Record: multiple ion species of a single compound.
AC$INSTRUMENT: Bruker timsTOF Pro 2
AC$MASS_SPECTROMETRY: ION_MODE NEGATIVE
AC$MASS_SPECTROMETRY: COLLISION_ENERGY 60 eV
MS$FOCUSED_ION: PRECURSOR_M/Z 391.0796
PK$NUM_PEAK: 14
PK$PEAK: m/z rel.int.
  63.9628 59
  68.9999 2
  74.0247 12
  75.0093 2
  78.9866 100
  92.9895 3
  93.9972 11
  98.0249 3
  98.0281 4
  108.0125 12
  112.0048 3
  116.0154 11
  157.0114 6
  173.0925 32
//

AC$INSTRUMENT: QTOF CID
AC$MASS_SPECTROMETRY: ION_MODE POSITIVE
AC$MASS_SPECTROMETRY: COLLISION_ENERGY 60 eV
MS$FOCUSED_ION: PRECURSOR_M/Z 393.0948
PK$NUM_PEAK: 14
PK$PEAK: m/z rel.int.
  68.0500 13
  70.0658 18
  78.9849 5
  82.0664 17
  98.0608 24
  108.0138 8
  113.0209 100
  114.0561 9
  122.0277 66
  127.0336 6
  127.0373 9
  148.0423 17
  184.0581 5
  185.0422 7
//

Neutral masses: 392.0869 from 391.0796 as [M-H]-, 392.0875 from 393.0948 as [M+H]+.
Which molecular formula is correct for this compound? C12H19F3N2O7S
Major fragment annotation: from the [M+H]+ precursor, 122.0277 C3H8NO2S+; 98.0608 C5H8NO+; 82.0664 C5H8N+; 70.0658 C4H8N+; 68.0500 C4H6N+
Molecular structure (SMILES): CS(=O)(=O)N(CC(=O)O)CC1CN(C(=O)COCC(F)(F)F)CCO1
